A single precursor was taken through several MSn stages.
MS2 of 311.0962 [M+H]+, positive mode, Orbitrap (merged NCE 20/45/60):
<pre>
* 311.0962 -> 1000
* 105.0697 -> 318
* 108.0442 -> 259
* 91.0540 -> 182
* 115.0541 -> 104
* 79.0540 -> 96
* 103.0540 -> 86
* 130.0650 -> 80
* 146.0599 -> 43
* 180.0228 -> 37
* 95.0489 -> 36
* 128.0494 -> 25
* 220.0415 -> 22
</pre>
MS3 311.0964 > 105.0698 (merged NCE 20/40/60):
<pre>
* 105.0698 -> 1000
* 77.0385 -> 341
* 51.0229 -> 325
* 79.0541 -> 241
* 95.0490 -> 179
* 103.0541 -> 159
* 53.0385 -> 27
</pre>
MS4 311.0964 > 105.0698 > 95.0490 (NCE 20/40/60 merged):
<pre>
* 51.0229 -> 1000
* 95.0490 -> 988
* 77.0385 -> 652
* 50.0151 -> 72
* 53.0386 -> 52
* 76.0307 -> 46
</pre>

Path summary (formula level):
C16H15N4OS+ -(C8H6N4OS)-> C8H9+
MolecularFormula: C16H14N4OS
Annotation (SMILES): C(Cc1nn2c(-c3ccoc3C)nnc2s1)c1ccccc1
